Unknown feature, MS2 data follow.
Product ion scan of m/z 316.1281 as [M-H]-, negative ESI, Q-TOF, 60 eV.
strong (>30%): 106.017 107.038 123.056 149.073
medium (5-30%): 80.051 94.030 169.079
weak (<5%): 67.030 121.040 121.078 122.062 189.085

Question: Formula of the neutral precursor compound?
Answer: C14H18F3N3O2
Question: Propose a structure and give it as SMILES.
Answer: O=C(NCc1ncccc1O)C1CCCN(CC(F)(F)F)C1
